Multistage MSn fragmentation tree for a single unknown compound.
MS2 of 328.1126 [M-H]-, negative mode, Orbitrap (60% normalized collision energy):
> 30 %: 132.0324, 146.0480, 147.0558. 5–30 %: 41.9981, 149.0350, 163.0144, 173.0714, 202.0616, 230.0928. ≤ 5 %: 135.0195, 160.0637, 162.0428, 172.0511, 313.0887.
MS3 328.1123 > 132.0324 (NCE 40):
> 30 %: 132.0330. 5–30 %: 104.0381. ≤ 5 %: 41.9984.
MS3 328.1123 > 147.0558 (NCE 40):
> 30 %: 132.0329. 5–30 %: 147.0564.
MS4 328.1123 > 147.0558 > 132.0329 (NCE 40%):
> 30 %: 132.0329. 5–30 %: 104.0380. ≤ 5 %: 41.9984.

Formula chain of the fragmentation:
C17H18N3O2S- -(C10H14NOS)-> C7H4N2O-
C17H18N3O2S- -(C9H11NOS)-> C8H7N2O- -(CH3)-> C7H4N2O-
Q: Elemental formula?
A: C17H19N3O2S
Q: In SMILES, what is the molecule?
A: CC(CNC(=O)c1ccc2[nH]c(=O)n(C)c2c1)Cc1cccs1
